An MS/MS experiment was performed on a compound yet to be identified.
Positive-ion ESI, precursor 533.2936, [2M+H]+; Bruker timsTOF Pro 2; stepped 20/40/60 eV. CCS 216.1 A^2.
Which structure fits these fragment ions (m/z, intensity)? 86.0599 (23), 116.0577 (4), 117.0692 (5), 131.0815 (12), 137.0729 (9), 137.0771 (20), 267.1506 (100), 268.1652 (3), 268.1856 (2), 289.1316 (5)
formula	C14H19FN2O2
smiles	c1cc(C)c(F)cc1C(C)NC(=O)C1CC(O)CN1
